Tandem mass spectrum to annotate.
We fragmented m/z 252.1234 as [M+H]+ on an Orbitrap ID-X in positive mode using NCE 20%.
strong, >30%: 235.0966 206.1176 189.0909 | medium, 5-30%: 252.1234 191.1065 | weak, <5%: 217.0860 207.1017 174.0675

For [M+H]+ the neutral molecule weighs 252.1234 - 1.0073 = 251.1161.
5 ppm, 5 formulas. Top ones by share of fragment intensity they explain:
C13H17NO4 +1.5 ppm, 99%
C11H19F2NOS +2.3 ppm, 19%
C14H13N5 -3.9 ppm, 0%
C8H18ClN5O2 +4.9 ppm, 98%
C13H17NO4 (+1.5 ppm, RDBE 6) gives the best fit to the product ions.
Proposed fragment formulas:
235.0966 C13H15O4+, loss of ammonia (H3N)
206.1176 C12H16NO2+, loss of formic acid (or H2O + CO) (CH2O2)
191.1065 C12H15O2+, loss of CH3NO2
189.0909 C12H13O2+, loss of CH5NO2
Proposed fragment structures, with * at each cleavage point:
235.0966 *C1(C(=O)O)CCc2c(OC)ccc(OC)c2C1
206.1176 *C1(N)CCc2c(OC)ccc(OC)c2C1
191.1065 *C1(*)CCc2c(OC)ccc(OC)c2C1
189.0909 *C1(*)CCc2c(OC)ccc(OC)c2C1
Everything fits COc1ccc(OC)c2c1CCC(N)(C(=O)O)C2, a C13H17NO4 molecule.
